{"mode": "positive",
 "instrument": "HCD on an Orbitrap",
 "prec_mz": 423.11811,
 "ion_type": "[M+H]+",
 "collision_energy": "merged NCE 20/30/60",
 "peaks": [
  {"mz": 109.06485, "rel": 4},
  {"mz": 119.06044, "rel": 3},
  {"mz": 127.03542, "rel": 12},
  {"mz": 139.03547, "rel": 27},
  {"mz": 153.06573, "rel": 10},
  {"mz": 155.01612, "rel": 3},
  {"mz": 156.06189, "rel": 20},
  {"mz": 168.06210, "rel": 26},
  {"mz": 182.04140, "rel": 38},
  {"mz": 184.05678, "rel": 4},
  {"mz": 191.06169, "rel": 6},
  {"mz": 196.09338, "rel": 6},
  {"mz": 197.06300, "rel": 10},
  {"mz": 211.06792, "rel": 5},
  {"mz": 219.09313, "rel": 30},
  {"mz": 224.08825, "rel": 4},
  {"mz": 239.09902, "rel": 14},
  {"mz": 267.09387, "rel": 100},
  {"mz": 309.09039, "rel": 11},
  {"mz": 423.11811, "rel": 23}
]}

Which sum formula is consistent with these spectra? C20H20F2N2O4S
Q: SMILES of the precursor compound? Cc1ccc(S(=O)(=O)CCCN2C(=O)NC(C)(c3ccc(F)cc3F)C2=O)cc1
Name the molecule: 5-(2,4-difluorophenyl)-5-methyl-3-[3-(4-methylbenzenesulfonyl)propyl]imidazolidine-2,4-dione
